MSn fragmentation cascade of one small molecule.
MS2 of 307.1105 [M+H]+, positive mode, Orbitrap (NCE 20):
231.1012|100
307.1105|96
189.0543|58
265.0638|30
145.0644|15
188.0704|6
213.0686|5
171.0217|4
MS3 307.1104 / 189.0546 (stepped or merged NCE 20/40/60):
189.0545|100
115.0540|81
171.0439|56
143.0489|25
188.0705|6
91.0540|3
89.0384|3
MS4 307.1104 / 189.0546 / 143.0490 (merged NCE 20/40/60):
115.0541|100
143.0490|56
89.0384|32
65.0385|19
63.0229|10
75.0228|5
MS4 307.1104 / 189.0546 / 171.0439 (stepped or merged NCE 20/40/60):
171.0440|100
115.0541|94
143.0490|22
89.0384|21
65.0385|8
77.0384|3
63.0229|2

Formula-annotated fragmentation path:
C15H19N2O3S+, minus C4H10N2S gives C11H9O3+, minus CH2O2 gives C10H7O+
C15H19N2O3S+, minus C4H10N2S gives C11H9O3+, minus H2O gives C11H7O2+
Question: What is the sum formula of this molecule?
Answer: C15H18N2O3S
Question: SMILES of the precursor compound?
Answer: CC(C)OC(=O)C1C2NC(=S)NC1(C)Oc1ccccc12
